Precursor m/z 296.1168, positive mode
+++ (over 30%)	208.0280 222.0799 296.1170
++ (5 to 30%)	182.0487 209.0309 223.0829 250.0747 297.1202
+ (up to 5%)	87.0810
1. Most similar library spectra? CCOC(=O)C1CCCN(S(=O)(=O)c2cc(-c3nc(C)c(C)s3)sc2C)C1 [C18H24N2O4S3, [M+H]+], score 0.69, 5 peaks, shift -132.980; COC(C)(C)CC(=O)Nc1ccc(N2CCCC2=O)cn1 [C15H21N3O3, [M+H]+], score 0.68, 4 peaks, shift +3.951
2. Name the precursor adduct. [M+H]+
3. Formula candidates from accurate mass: C11H19ClFN3O3 (-1.3 ppm), C14H18ClN3O2 (+2.6 ppm), C12H17N5O2S (-2.6 ppm), C17H14FN3O (-8.7 ppm); 31 CHNOPSFCl formulas within 10 ppm
4. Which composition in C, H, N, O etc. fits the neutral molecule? C14H18ClN3O2
5. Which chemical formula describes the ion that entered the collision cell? C14H19ClN3O2+
6. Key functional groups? amide; benzene ring; imidazole; aryl chloride
7. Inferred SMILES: CCOC(CC)C(=O)Nc1nc2cc(Cl)ccc2n1C
8. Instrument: Bruker timsTOF Pro 2
9. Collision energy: 20 eV
10. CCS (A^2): 169.1
